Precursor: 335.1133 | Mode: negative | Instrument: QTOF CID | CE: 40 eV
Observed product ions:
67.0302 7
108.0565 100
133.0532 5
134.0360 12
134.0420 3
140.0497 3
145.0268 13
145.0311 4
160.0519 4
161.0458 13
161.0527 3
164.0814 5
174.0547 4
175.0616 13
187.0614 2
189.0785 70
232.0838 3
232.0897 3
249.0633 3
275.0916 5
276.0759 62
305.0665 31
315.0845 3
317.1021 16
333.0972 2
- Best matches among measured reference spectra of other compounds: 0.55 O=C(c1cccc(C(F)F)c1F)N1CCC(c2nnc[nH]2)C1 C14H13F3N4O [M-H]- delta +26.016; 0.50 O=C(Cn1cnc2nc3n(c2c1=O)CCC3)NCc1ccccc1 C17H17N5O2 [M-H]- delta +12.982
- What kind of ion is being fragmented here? [M-H]-
- Composition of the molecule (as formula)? C16H15F3N4O
- What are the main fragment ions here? 317.1021 C16H12F3N4-; 305.0665 C14H8F3N4O-; 276.0759 C14H9F3N3-; 189.0785 C9H9N4O-; 175.0616 C8H7N4O-; 161.0458 C7H5N4O-; 145.0268 C7H4F3-; 108.0565 C5H6N3-
- Assigned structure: Cc1ncc(C(=O)NC2(c3cccc(C(F)(F)F)c3)CC2)c(N)n1
